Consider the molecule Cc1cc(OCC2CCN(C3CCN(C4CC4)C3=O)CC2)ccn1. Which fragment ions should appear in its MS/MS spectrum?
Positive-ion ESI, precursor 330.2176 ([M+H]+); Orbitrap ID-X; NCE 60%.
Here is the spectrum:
70.065 <16> "C4H8N+", 96.080 <16> "C6H10N+", 98.096 <6> "C6H12N+", 124.112 <16> "C8H14N+", 125.107 <10> "C7H13N2+", 153.102 <6> "C8H13N2O+", 215.118 <30> "C13H15N2O+", 221.165 <100> "C13H21N2O+"
